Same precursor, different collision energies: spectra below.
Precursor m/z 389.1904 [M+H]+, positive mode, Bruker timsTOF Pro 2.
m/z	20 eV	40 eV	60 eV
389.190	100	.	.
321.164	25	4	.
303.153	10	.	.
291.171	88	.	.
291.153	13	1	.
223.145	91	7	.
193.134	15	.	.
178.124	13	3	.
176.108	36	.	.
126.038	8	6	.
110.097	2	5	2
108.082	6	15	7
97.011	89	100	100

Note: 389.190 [C21H29N2O3S+] is the top peak at low CE, replaced by 97.011 [C5H5S+] once the energy is high.
Q: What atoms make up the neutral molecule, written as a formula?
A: C21H28N2O3S
Q: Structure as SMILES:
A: O=C(C1CC1)N1CCC2(CC1)CC2N(Cc1ccsc1)C(=O)C1CCCO1
